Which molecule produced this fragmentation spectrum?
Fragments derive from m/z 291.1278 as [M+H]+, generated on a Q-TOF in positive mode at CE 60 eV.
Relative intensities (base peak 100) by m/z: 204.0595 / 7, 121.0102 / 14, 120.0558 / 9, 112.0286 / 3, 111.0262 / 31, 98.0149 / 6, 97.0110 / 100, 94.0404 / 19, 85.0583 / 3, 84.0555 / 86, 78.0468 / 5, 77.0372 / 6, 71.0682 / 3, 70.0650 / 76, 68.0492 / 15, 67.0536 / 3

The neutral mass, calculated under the [M+H]+ assumption, is 291.1278 - 1.0073 = 290.1205 Da.
Mass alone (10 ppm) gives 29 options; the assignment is C14H18N4OS, error +1.3 ppm, RDBE 8.
My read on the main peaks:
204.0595 C10H10N3S+, loss of C4H9NO
121.0102 C7H5S+, loss of C7H14N4O
120.0558 C6H6N3+, loss of C8H13NOS
111.0262 C6H7S+, loss of C8H12N4O
97.0110 C5H5S+, loss of C9H14N4O
94.0404 C4H4N3+, loss of C10H15NOS
84.0555 C3H6N3+, loss of C11H13NOS
70.0650 C4H8N+, loss of C10H11N3OS; pyrrolinium (proline/pyrrolidine immonium)
68.0492 C4H6N+, loss of C10H13N3OS
Fragment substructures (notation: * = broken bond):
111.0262 *CCc1ccsc1
97.0110 *Cc1ccsc1
84.0555 *Nc1ccn(*)n1
70.0650 *C1CCNC1
Candidate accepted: O=C(CCc1ccsc1)Nc1ccn(C2CCNC2)n1, C14H18N4OS.
Stereochemistry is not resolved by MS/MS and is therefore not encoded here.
